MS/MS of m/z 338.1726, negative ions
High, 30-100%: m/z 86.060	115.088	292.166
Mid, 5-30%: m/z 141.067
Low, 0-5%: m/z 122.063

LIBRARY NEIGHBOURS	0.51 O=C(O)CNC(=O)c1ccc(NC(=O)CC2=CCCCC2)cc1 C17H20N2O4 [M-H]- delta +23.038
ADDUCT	[M+HCOO]-
CANDIDATE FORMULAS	C15H23N3O3 (+1.6 ppm), C9H24N7O2P (+5.1 ppm), C8H20FN9O2 (+6.8 ppm), C12H27N3O3S (-9.9 ppm); 14 CHNOPSFCl formulas within 10 ppm
FORMULA	C15H23N3O3
GROUPS	amide, urea, benzene ring
SMILES	CCOc1ccccc1CNC(=O)NCC(C)(C)C(N)=O
NAME	3-({[(2-ethoxyphenyl)methyl]carbamoyl}amino)-2,2-dimethylpropanamide
INSTRUMENT	Bruker timsTOF Pro 2
COLLISION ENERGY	20/40/60 eV combined
CCS	182.2
